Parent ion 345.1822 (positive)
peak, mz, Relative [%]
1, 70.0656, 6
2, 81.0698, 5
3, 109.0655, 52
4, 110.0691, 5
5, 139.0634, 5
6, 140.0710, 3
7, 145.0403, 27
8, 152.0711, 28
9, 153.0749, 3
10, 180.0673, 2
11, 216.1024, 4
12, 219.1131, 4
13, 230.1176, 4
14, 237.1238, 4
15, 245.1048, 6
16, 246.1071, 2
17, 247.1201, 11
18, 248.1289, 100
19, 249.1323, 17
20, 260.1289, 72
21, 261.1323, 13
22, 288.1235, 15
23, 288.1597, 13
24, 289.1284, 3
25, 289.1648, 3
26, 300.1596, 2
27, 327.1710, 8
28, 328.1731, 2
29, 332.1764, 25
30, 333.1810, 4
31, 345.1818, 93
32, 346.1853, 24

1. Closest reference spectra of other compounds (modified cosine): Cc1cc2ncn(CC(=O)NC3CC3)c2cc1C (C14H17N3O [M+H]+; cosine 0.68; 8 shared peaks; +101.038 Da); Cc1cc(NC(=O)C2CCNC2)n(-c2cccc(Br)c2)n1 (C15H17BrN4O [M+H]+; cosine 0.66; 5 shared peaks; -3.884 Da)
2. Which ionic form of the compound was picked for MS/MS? [M+H]+
3. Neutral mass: 344.1736
4. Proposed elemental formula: C19H24N2O4
5. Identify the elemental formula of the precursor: C19H25N2O4+
6. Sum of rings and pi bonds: 9
7. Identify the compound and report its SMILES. C(=O)(COc1cc(NC(=O)C2C3CCCC32)ccc1OC)NC1CC1
8. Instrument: Bruker timsTOF Pro 2
9. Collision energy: 20 eV
10. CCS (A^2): 186.8
